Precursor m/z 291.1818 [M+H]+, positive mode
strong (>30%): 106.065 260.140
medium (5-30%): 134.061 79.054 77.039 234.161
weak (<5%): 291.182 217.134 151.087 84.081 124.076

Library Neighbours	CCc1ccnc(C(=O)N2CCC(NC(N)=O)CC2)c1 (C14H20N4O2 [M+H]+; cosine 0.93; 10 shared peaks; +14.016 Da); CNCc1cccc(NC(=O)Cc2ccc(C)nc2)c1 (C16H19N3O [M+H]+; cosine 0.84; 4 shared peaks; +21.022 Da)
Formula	C15H22N4O2
Precursor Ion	C15H23N4O2+
Neutral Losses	CH5N (methylamine) to 260.140
Smiles	CNC(=O)NC1CCN(C(=O)c2ncc(C)cc2C)CC1
Instrument	Bruker timsTOF Pro 2
Collision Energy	stepped 20/40/60 eV
Ccs	166.1
